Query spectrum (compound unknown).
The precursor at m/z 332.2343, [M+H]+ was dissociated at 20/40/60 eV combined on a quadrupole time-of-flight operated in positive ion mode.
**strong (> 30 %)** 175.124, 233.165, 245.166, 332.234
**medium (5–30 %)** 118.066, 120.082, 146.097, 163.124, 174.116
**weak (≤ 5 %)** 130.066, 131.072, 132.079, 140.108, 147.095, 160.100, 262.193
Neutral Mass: 331.2260
Precursor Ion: C19H30N3O2+
Fragments: 245.166 C15H21N2O+; 233.165 C14H21N2O+; 175.124 C11H15N2+; 163.124 C10H15N2+; 146.097 C10H12N+
Formula: C19H29N3O2
Rdbe: 7
Smiles: CC(C)C(=O)N1CCN(c2ccccc2CNC(=O)C(C)C)CC1
